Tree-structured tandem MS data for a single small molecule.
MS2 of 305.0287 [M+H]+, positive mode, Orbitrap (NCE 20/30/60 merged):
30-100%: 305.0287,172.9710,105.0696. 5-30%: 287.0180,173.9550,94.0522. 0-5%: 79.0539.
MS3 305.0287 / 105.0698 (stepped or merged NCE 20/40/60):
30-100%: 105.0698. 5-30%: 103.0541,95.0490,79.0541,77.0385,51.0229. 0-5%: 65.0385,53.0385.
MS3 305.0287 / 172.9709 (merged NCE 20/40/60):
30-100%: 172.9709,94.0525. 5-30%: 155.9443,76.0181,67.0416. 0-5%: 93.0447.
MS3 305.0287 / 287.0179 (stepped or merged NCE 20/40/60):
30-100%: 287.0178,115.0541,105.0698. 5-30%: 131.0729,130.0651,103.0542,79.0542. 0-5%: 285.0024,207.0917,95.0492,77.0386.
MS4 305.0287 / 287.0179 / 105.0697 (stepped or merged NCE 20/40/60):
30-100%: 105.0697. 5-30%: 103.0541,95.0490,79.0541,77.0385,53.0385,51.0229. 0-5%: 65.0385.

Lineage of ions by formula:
C14H14BrN2O+, minus C6H5BrN2O gives C8H9+
C14H14BrN2O+, minus C9H8O gives C5H6BrN2+
C14H14BrN2O+, minus H2O gives C14H12BrN2+, minus C6H3BrN2 gives C8H9+
formula	C14H13BrN2O
smiles	c1(C)ccccc1CC(=O)Nc1ccc(Br)cn1
